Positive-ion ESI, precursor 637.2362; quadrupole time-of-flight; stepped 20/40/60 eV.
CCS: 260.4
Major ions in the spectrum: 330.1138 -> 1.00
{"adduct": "[2M+Na]+", "formula": "C16H21NO3S"}
